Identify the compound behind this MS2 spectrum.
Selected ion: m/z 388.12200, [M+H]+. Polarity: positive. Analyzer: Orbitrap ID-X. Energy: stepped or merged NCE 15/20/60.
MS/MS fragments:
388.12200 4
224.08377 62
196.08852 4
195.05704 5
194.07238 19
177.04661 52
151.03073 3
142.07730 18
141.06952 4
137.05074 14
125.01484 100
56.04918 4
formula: C20H19ClFN3O2
smiles: Fc1ccc(-c2noc(CNC3(Cc4ccc(Cl)cc4)CCOC3)n2)cc1
